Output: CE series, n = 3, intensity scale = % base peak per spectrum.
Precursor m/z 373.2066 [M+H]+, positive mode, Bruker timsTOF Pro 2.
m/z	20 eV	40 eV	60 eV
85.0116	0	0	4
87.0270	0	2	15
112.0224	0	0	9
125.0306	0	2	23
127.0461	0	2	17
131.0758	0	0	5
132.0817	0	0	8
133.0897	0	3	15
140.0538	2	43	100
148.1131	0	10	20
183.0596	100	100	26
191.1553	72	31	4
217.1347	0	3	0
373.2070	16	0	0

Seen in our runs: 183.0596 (C8H11N2OS+) tops the low-energy scan, 140.0538 (C7H10NS+) tops the high-energy scan.
Fragments	191.1553 C12H19N2+, 183.0596 C8H11N2OS+, 148.1131 C10H14N+, 140.0538 C7H10NS+, 133.0897 C9H11N+, 127.0461 C6H9NS+, 125.0306 C6H7NS+
Formula	C20H28N4OS
Smiles	s1c(CC)cnc1CCNC(=O)N1CCN(c2cccc(C)c2C)CC1
